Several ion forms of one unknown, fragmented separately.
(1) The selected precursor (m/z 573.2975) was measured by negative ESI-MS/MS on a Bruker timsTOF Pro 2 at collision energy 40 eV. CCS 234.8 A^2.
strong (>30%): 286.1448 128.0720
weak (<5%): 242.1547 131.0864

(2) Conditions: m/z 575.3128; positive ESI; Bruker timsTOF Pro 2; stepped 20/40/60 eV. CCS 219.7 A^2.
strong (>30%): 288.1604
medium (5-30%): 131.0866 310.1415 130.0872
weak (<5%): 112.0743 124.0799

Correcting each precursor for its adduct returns 287.1524 from 573.2975 as [2M-H]-, 287.1528 from 575.3128 as [2M+H]+.
Which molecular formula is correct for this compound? C17H21NO3. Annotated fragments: from the [2M+H]+ precursor, 288.1604 C17H22NO3+; 131.0866 C10H11+; 130.0872 C6H12NO2+. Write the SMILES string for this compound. O=C(O)C1CCCN(C(=O)C2CCCc3ccccc32)C1.
